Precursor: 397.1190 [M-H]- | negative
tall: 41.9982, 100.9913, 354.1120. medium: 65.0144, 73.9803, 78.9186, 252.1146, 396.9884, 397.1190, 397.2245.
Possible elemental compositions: C10H21F3N4O9 (+0.5 ppm), C19H19ClN6O2 (+1.2 ppm), C15H24ClFN2O7 (+1.7 ppm), C10H20F5N6O3P (+2.0 ppm), C15H17F3N8S (+3.5 ppm); 84 CHNOPSFCl formulas within 5 ppm. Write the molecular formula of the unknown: C19H19ClN6O2. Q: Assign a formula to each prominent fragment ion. 354.1120 C18H17ClN5O-; 100.9913 C3H2ClN2-; 41.9982 CNO-. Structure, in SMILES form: Cn1ncc2c1CCN(C(=O)c1ccc(Cn3cc(Cl)cn3)cc1)C2C(N)=O. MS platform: Orbitrap ID-X, MSn scans merged into one pseudo-MS2. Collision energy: NCE 20/30/40/60 merged.
